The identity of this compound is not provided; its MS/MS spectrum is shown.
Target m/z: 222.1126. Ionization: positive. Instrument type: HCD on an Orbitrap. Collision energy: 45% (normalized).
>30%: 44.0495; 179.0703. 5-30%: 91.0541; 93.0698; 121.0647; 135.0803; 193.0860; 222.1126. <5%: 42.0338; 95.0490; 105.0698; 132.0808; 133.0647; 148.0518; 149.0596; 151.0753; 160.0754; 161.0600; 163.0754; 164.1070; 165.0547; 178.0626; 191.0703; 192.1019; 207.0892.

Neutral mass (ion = [M+H]+): 222.1126 - 1.0073 = 221.1053 Da.
The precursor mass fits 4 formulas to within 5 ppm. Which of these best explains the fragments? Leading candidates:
C12H15NO3 +0.6 ppm, 100%
C10H17F2NS +1.6 ppm, 78%
C7H16ClN5O +4.5 ppm, 47%
C9H16FNO4 -4.6 ppm, 47%
C10H17F2NS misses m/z 121.0647; C12H15NO3 gets it as C8H9O+.
Consensus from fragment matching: C12H15NO3 (+0.6 ppm error, RDBE 6).
Main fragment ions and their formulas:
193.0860 C11H13O3+, loss of CH3N
179.0703 C10H11O3+, loss of C2H5N
135.0803 C9H11O+, loss of C3H5NO2
121.0647 C8H9O+, loss of C4H7NO2
93.0698 C7H9+, loss of C5H7NO3
91.0541 C7H7+, loss of C5H9NO3; benzyl/tropylium
44.0495 C2H6N+, loss of C10H10O3
Structural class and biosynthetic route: Alkaloids; Tyrosine alkaloids
In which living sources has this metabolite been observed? Corydalis ophiocarpa, Corydalis ochotensis, among others
The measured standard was Hydrocotarnine (C12H15NO3), SMILES COc1c2c(cc3c1OCO3)CCN(C)C2.
